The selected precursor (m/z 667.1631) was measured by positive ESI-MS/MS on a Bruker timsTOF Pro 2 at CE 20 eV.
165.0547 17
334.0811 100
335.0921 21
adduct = [2M+H]+
neutral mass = 333.0768
formula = C17H16ClNO4
precursor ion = C34H33Cl2N2O8+
fragments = 165.0547 C9H9O3+
smiles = CN(Cc1ccc(OCC(=O)O)cc1)C(=O)c1ccccc1Cl
